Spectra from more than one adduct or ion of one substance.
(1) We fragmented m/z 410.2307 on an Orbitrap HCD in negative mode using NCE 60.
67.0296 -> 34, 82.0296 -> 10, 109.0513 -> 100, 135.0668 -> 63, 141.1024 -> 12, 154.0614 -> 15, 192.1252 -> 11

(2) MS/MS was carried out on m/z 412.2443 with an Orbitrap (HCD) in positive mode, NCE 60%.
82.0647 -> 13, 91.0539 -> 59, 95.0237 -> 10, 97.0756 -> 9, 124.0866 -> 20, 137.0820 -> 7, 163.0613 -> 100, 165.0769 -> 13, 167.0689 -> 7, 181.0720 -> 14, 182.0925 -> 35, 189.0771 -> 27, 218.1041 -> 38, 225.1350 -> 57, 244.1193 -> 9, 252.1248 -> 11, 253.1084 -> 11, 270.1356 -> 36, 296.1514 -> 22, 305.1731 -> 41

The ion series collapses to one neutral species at 411.2380 from 410.2307 as [M-H]-; 411.2370 from 412.2443 as [M+H]+.
FORMULA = C21H29N7O2
FRAGMENTS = from the [M-H]- precursor, 192.1252 C9H14N5-; 109.0513 C4H5N4-; 82.0296 C4H4NO-; 67.0296 C3H3N2-
SMILES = CC(C)NC(=O)CN1CCN(c2ncc(C(=O)NCc3ccccc3)c(N)n2)CC1
NAME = 4-AMINO-N-BENZYL-2-(4-{[(PROPAN-2-YL)CARBAMOYL]METHYL}PIPERAZIN-1-YL)PYRIMIDINE-5-CARBOXAMIDE
